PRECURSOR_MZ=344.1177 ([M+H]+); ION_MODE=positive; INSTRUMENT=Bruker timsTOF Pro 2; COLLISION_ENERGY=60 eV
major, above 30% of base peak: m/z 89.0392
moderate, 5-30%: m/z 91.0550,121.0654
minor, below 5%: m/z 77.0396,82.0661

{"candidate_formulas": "C11H12F3N9O (-3.7 ppm), C15H21NO6S (+4.3 ppm), C12H19F2NO8 (+7.4 ppm), C11H15ClFN9O (+9.4 ppm); 68 CHNOPSFCl formulas within 10 ppm", "formula": "C15H21NO6S", "diagnostic_ions": "91.0550 = benzyl/tropylium, 77.0396 = phenyl", "smiles": "COCc1cccc(S(=O)(=O)N2CCC(OCC(=O)O)CC2)c1"}
